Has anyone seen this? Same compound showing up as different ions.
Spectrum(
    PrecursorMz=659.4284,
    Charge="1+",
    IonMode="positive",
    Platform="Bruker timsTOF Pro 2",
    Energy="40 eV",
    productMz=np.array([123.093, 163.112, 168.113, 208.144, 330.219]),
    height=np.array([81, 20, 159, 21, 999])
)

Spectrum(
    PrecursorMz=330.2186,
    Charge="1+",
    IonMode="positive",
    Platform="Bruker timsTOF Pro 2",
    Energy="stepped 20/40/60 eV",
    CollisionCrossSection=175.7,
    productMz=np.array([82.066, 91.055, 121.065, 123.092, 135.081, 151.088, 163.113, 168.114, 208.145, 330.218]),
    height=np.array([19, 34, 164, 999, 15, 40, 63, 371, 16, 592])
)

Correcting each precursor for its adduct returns 329.2106 from 659.4284 as [2M+H]+, 329.2113 from 330.2186 as [M+H]+.
FORMULA	C19H27N3O2
FRAGMENTS	from the [2M+H]+ precursor, 330.219 C19H28N3O2+; 168.113 C8H14N3O+; 123.093 C7H11N2+
SMILES	COc1cccc(CC(C)(C)NC(=O)C(C)c2c(C)n[nH]c2C)c1
